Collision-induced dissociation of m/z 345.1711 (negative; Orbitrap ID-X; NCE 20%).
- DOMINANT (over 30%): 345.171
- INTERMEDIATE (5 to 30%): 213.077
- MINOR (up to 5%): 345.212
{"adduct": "[M-H]-", "candidate_formulas": "C16H22F4N4 (+0.9 ppm), C21H22N4O (-2.8 ppm), C14H27N4O4P (+4.0 ppm), C18H31FOS2 (-4.8 ppm); 24 CHNOPSFCl formulas within 5 ppm", "formula": "C21H22N4O", "precursor_ion": "C21H21N4O-", "fragments": "213.077 C11H9N4O-", "smiles": "CC(CCc1ccccc1)N1CC(O)=C(c2nc3ccccc3[nH]2)C1=N"}
